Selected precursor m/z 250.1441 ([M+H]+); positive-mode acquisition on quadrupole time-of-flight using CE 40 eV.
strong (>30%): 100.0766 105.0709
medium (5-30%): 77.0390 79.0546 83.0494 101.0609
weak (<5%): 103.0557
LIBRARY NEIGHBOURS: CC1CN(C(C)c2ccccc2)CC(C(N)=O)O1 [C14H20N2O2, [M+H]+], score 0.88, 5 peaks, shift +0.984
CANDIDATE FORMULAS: C14H19NO3 (+1.3 ppm), C11H20FNO4 (-3.3 ppm), C9H20ClN5O (+4.8 ppm), C8H20N5O2P (+5.5 ppm); 8 CHNOPSFCl formulas within 10 ppm
FORMULA: C14H19NO3
PRECURSOR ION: C14H20NO3+
FRAGMENTS: 105.0709 C8H9+; 100.0766 C5H10NO+; 83.0494 C5H7O+; 79.0546 C6H7+; 77.0390 C6H5+
SMILES: Cc1cccc(CC(=O)NC(C)CCC(=O)O)c1
